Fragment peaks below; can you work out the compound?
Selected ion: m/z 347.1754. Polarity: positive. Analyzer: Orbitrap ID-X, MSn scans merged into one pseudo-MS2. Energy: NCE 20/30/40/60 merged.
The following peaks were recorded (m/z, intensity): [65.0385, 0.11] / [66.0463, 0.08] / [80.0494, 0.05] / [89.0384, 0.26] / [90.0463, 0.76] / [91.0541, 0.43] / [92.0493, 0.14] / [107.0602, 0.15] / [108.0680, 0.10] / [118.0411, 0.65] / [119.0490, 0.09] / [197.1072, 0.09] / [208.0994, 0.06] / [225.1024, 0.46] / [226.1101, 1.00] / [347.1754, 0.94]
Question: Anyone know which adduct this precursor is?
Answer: [M+H]+
Question: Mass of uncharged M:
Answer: 346.1681
Question: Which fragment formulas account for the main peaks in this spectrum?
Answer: 226.1101 C14H14N2O+; 225.1024 C14H13N2O+; 118.0411 C8H6O+; 91.0541 C7H7+; 90.0463 C7H6+
Question: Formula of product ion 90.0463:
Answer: C7H6+
Question: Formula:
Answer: C22H22N2O2
Question: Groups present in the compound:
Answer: amide; benzene ring; pyridine
Question: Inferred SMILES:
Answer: Cc1ccc(OCc2ccc(C(=O)NCc3cccnc3)cc2)cc1C
